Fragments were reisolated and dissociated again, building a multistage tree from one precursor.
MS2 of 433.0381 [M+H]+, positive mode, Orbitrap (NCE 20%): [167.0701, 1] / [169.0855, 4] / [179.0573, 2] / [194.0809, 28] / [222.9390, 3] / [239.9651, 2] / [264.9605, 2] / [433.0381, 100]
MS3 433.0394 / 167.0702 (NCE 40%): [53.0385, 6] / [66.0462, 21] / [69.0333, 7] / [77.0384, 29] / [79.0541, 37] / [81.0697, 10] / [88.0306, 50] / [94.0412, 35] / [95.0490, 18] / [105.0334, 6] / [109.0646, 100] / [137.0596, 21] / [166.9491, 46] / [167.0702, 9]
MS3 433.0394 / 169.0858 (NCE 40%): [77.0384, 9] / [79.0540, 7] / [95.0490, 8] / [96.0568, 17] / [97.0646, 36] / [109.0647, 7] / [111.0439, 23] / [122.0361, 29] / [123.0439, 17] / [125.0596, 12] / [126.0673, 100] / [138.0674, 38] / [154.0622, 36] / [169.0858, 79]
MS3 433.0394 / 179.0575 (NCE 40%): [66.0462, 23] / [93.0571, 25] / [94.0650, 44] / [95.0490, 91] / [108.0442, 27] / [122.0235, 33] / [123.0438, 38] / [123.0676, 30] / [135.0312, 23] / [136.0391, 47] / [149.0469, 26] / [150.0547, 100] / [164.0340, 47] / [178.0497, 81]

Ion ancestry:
C19H18BrN2O5+, minus C10H7BrN2O2 gives C9H11O3+
C19H18BrN2O5+, minus C10H5BrN2O2 gives C9H13O3+
C19H18BrN2O5+, minus C10H9BrNO2 gives C9H9NO3+
FORMULA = C19H17BrN2O5
SMILES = COc1cc(OC)c(C=NNC(=O)c2cc3cc(Br)ccc3o2)c(OC)c1
NAME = 5-bromo-N'-[(E)-(2,4,6-trimethoxyphenyl)methylidene]-1-benzofuran-2-carbohydrazide
